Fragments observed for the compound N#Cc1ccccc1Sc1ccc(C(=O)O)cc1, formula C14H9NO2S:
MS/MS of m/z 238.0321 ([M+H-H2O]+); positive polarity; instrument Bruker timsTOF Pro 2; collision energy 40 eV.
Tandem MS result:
209.0297 100 C13H7NS+
139.0548 85
183.0266 33 C12H7S+
177.0576 13
166.0651 8
208.0214 6 C13H6NS+
164.0493 6
182.0192 5 C12H6S+
CCS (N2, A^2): 149.6
